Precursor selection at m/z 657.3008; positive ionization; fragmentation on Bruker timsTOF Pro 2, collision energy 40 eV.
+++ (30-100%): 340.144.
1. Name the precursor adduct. [2M+Na]+
2. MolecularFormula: C17H20FN3O2
